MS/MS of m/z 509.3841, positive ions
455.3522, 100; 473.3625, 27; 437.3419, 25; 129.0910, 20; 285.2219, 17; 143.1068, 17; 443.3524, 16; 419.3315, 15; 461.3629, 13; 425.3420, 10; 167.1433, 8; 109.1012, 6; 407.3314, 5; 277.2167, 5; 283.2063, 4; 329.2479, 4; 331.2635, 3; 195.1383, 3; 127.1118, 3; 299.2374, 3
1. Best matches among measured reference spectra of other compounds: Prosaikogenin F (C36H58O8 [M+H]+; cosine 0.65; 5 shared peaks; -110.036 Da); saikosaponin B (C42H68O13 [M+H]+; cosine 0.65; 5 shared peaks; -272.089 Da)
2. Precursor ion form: [M+H]+
3. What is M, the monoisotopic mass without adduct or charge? 508.3764
4. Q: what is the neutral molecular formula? C30H52O6
5. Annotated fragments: 473.3625 C30H49O4+, 455.3522 C30H47O3+, 437.3419 C30H45O2+, 285.2219 C20H29O+, 129.0910 C7H13O2+
6. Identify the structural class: Prenol lipids / Triterpenoids
7. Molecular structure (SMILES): CC(C)(O)C(O)CCC(CO)C1CCC2(C)C3=C(CC(O)C12C)C1(C)CC(O)C(O)C(C)(C)C1CC3
8. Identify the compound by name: Fasciculol C
9. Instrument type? Orbitrap ID-X
10. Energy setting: NCE 15
